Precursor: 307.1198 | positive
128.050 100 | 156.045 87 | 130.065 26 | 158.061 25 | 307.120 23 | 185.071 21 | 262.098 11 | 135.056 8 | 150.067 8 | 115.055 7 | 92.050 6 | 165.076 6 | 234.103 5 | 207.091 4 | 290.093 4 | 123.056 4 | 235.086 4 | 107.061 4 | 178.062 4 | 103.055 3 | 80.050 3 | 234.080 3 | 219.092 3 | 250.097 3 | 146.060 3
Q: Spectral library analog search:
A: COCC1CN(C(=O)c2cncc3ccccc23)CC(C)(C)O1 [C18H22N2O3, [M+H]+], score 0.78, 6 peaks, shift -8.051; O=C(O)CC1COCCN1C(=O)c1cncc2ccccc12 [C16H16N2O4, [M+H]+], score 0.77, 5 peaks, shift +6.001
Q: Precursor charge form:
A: [M+H]+
Q: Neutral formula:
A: C17H14N4O2
Q: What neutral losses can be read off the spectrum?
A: H3N (ammonia) to 290.093
Q: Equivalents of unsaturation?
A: 13
Q: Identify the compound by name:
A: 7-(isoquinoline-4-carbonyl)-3H,4H,5H,6H,7H,8H-pyrido[3,4-d]pyrimidin-4-one
Q: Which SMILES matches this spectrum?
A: O=C(c1cncc2ccccc12)N1CCc2c(nc[nH]c2=O)C1
Q: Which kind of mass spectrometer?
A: Bruker timsTOF Pro 2
Q: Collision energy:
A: 40 eV
Q: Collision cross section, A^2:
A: 176.8
